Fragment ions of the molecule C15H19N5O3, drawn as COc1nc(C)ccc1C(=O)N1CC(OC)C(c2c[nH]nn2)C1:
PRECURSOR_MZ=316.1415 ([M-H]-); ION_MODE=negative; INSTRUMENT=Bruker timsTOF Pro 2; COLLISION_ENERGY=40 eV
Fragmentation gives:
mz	105.0460	224.0837	123.0428	107.0378	92.0508	284.1149	108.0453	133.0400
rel_int	1.00	0.54	0.44	0.41	0.37	0.31	0.30	0.25
ion	C6H5N2-	-	-	C4H3N4-	C6H6N-	C14H14N5O2-	C6H6NO-	C7H5N2O-
